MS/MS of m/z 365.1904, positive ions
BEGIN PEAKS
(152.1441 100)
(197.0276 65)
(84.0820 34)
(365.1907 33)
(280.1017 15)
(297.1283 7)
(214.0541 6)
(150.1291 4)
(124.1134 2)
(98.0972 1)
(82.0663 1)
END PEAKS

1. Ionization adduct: [M+H]+
2. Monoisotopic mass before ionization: 364.1821
3. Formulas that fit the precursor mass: C18H33ClO3S (-2.1 ppm), C19H28N2O3S (+2.9 ppm), C20H29O4P (+7.6 ppm); 55 CHNOPSFCl formulas within 10 ppm
4. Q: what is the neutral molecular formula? C19H28N2O3S
5. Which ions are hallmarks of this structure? 84.0820 = tetrahydropyridinium (piperidine type)
6. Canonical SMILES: c1cc(C(=O)NC2CCN(C3CCCC3)CC2)cc(S(C)(=O)=O)c1C
7. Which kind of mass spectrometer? Bruker timsTOF Pro 2
8. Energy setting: 40 eV
9. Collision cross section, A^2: 196.1
